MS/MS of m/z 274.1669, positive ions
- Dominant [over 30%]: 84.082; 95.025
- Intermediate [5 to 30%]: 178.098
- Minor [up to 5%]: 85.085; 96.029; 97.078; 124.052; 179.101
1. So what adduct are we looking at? [M+H]+
2. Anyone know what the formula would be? C14H19N5O
3. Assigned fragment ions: 178.098 C9H12N3O+; 95.025 C4H3N2O+; 84.082 C5H10N+
4. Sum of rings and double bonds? 8
5. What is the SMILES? Cc1cc(C)n(C2CCCN(C(=O)c3cc[nH]n3)C2)n1
6. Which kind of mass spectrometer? Bruker timsTOF Pro 2
7. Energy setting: 40 eV
8. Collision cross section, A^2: 159.4
